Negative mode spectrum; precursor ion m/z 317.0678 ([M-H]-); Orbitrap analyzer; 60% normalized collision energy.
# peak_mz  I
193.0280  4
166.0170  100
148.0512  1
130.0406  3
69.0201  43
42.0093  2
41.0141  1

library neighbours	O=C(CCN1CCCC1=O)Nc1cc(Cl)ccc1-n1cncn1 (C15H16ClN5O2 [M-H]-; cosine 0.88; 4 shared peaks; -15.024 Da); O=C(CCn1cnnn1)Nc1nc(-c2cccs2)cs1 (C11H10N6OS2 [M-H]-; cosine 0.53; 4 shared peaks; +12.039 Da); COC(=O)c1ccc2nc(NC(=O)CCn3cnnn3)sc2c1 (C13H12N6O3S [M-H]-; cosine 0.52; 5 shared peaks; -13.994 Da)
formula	C12H11ClN8O
fragments	193.0280 C8H6ClN4-, 69.0201 CHN4-
rdbe	11
smiles	O=C(CCn1cnnn1)Nc1cc(Cl)ccc1-n1cncn1
